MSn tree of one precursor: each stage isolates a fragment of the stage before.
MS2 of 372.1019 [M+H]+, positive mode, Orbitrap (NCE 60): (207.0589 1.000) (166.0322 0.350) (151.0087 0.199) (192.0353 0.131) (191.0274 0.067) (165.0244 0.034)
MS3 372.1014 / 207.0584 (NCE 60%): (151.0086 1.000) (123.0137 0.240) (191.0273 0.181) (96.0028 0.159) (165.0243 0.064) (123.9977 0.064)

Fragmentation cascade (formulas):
C18H18N3O4S+, minus C8H7NO3 gives C10H11N2OS+
{"formula": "C18H17N3O4S", "smiles": "COc1cccc2sc(N(C)CC(=O)Nc3ccc4c(c3)OCO4)nc12"}
